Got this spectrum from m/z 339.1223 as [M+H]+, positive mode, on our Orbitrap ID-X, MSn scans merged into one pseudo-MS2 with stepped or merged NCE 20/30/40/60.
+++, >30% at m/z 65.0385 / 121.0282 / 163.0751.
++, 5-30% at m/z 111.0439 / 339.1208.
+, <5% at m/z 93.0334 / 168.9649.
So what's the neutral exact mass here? 338.1154. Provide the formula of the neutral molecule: C20H18O5. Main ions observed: 163.0751 C10H11O2+; 121.0282 C7H5O2+; 111.0439 C6H7O2+; 93.0334 C6H5O+; 65.0385 C5H5+. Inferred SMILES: Cc1cc(=O)oc2cc(OC(=O)c3ccc(OC(C)C)cc3)ccc12. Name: 4-methyl-2-oxo-2H-chromen-7-yl 4-isopropoxybenzoate.
